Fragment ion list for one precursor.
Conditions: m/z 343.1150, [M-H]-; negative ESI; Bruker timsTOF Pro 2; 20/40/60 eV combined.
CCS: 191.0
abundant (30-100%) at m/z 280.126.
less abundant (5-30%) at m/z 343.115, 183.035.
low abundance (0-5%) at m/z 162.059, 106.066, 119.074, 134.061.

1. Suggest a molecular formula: C15H24N2O3S2
2. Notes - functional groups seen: aniline nitrogen; sulfonamide; benzene ring
3. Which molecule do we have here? N-[3-(methanesulfinylmethyl)-2-methylphenyl]azepane-1-sulfonamide
4. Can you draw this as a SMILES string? Cc1c(CS(C)=O)cccc1NS(=O)(=O)N1CCCCCC1
